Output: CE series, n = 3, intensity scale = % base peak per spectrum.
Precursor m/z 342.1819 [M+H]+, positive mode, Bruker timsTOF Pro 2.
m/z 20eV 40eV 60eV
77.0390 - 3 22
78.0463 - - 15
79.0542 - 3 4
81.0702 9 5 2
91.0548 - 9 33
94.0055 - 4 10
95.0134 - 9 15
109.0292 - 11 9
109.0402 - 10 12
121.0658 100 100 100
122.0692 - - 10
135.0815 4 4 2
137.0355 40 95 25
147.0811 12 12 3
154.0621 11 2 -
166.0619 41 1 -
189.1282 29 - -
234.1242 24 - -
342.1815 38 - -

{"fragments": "234.1242 C12H16N3O2+, 189.1282 C13H17O+, 166.0619 C7H8N3O2+, 154.0621 C6H8N3O2+, 147.0811 C10H11O+, 137.0355 C6H5N2O2+, 121.0658 C8H9O+, 109.0402 C5H5N2O+", "formula": "C19H23N3O3", "smiles": "COc1ccc(C2CCCCCN2C(=O)c2ccc(=O)n(C)n2)cc1", "name": "6-[2-(4-methoxyphenyl)azepane-1-carbonyl]-2-methyl-2,3-dihydropyridazin-3-one"}
